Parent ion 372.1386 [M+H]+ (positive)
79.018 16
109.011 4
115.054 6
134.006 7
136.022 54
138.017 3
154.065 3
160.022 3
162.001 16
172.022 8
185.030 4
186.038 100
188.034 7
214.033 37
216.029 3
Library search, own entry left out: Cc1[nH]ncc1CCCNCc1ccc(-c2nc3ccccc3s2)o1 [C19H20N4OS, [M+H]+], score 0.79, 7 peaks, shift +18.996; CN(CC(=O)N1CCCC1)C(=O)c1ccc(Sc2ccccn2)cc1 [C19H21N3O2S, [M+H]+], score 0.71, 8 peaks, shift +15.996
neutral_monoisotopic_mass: 371.1304
Molecular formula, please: C19H21N3O3S
Which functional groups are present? amide; secondary amine; benzene ring; morpholine; furan; thiazole
Can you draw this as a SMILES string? O=C(CCNCc1ccc(-c2nc3ccccc3s2)o1)N1CCOCC1
Instrument: Bruker timsTOF Pro 2
Collision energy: 60 eV
CCS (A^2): 183.4
